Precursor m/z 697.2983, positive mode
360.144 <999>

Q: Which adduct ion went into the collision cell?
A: [2M+Na]+
Q: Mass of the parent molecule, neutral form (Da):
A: 337.1539
Q: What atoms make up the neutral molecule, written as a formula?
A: C18H19N5O2
Q: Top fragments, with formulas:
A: 360.144 C18H19N5NaO2+
Q: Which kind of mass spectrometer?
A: Bruker timsTOF Pro 2
Q: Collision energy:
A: 20 eV
Q: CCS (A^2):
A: 262.8
